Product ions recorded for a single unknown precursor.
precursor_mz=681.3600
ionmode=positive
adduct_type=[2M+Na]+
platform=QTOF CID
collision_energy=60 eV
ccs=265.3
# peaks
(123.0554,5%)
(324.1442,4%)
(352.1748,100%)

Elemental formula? C17H23N5O2
Number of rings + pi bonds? 9
Predicted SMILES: Cc1c(C(=O)N2CCCCC2c2nnc(C3CCC3)o2)cnn1C
What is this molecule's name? 2-(5-cyclobutyl-1,3,4-oxadiazol-2-yl)-1-(1,5-dimethyl-1H-pyrazole-4-carbonyl)piperidine
